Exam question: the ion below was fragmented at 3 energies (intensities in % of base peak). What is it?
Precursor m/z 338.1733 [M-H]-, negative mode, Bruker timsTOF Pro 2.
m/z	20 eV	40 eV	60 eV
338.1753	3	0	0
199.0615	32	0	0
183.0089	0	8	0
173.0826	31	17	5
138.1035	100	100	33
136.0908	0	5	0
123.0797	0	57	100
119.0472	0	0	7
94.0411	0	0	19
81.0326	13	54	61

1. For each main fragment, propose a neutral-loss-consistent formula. 199.0615 C10H7N4O-, 173.0826 C9H9N4-, 138.1035 C7H12N3-, 94.0411 C4H4N3-
2. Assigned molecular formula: C17H21N7O
3. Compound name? 3-(1-methyl-3-propyl-1H-pyrazol-5-yl)-1-{1-[(pyridin-4-yl)methyl]-1H-pyrazol-3-yl}urea
4. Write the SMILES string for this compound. CCCc1cc(NC(=O)Nc2ccn(Cc3ccncc3)n2)n(C)n1
